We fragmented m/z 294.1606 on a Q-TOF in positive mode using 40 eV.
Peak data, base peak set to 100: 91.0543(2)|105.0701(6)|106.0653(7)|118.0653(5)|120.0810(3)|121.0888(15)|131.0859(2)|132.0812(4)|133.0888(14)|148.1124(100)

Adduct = [M+H]+
Precursor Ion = C18H20N3O+
Fragments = 148.1124 C10H14N+, 133.0888 C9H11N+, 121.0888 C8H11N+
Formula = C18H19N3O
Groups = amide, aniline nitrogen, nitrile, benzene ring
Smiles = Cc1cccc(NC(C)C(=O)Nc2cccc(C#N)c2)c1C
